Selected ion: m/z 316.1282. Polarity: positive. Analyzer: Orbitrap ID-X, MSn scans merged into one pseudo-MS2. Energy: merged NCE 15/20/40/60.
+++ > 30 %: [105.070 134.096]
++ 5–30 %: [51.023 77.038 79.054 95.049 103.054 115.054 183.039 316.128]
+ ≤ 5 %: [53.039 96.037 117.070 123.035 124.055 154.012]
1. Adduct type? [M+H]+
2. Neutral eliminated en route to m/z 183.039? C9H11N
3. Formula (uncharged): C17H18FN3S
4. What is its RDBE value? 10
5. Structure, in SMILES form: Fc1ccc(N2CN(CCc3ccccc3)CNC2=S)cc1
